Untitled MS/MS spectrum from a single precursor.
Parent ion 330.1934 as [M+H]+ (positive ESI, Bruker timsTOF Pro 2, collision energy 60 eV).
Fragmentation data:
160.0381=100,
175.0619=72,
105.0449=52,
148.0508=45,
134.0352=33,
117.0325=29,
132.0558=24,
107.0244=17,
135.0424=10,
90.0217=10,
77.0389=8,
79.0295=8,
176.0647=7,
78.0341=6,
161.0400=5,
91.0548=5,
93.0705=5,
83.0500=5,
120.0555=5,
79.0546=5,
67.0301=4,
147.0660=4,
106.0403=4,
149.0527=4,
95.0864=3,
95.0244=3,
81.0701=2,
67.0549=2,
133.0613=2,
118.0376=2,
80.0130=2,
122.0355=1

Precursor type [M+H]+; M(neutral) = 330.1934 - 1.0073 = 329.1861 Da.
Even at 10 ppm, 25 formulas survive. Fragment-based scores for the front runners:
C15H28N3O3P -2.1 ppm, 50%
C17H23N5O2 +2.9 ppm, 97%
C17H31NOS2 +4.3 ppm, 46%
C12H24ClN9 +5.5 ppm, 83%
C12H21F2N9 -8.1 ppm, 62%
The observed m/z 83.0500 matches C5H7O+, which is contained in C17H23N5O2 and absent from C12H24ClN9.
Most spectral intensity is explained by C17H23N5O2; it sits at +2.9 ppm with RDBE 9.
Key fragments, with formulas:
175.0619 C8H7N4O+, loss of C9H17NO
132.0558 C7H6N3+, loss of C10H18N2O2
105.0449 C6H5N2+, loss of C11H19N3O2
79.0295 C4H3N2+, loss of C13H21N3O2
77.0389 C6H5+, loss of C11H19N5O2
Substructures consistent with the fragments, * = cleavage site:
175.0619 *C(=O)Nc1ccnc2cc(C)nn12
132.0558 *c1ccnc2cc(C)nn12
The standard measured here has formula C17H23N5O2 and structure Cc1cc2nccc(NC(=O)N3CC(CC4CCOCC4)C3)n2n1.
